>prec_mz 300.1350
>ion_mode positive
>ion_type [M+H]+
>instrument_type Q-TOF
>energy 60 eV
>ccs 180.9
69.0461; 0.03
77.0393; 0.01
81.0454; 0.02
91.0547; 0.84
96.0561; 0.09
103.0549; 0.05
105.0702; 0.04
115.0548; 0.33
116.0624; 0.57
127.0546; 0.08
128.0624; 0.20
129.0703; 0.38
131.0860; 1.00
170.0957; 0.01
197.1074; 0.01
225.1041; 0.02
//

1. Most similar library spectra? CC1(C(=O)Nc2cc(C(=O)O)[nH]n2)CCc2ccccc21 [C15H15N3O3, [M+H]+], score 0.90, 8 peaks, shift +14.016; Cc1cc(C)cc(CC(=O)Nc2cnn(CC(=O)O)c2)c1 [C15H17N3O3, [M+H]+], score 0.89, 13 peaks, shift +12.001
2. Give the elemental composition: C16H17N3O3
3. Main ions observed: 131.0860 C10H11+, 129.0703 C10H9+, 128.0624 C10H8+, 127.0546 C10H7+, 116.0624 C9H8+, 115.0548 C9H7+, 96.0561 C4H6N3+, 91.0547 C7H7+
4. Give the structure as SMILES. O=C(O)Cn1cc(NC(=O)Cc2ccc3c(c2)CCC3)cn1
